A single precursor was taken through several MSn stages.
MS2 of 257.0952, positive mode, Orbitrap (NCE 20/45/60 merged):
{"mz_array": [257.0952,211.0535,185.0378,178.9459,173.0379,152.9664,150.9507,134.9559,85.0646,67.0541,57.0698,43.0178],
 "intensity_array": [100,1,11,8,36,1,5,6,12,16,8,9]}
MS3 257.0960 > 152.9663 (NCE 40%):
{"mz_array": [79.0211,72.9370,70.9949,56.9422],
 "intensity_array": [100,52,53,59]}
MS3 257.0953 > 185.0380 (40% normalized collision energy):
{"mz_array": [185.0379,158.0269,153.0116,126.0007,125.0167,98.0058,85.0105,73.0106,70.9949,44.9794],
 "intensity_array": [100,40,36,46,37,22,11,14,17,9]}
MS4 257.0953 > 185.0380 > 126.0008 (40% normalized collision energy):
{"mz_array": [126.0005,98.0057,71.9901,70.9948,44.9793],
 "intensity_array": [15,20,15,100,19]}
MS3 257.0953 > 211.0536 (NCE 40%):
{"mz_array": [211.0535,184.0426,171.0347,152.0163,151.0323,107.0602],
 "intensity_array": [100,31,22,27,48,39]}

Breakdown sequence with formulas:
C11H17N2O3S+ -(C4H8O)-> C7H9N2O2S+ -(C2H5NO)-> C5H4NOS+
C11H17N2O3S+ -(C2H6O)-> C9H11N2O2S+
Adduct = [M+H]+
Formula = C11H16N2O3S
Smiles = COC(=O)c1sc(NCC2CCCO2)nc1C
